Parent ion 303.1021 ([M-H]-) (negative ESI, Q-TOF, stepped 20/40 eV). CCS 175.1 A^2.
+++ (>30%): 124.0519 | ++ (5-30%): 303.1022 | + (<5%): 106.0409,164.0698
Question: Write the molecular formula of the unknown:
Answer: C15H17ClN4O
Question: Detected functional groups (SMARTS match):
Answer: amide; secondary amine; benzene ring; piperazine; pyrazole; aryl chloride
Question: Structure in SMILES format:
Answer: Cc1cc(C(=O)N2CCNC(c3cccc(Cl)c3)C2)[nH]n1
Question: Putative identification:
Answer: 3-(3-chlorophenyl)-1-(3-methyl-1H-pyrazole-5-carbonyl)piperazine
